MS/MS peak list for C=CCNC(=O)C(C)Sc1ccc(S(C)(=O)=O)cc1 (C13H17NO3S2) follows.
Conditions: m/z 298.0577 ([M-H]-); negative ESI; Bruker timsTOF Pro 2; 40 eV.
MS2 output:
#m/z (Th)|INTENSITY (%)
215.0217|6
199.9978|58
195.0368|5
187.9868|4
186.9889|76
184.9745|59
171.9654|32
170.0322|3
170.0281|3
168.0249|6
155.0038|10
147.0790|3
147.0695|3
146.0609|2
137.0069|100
123.9989|64
121.0157|3
121.0109|5
108.0035|31
78.9850|2
Collision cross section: 170.2
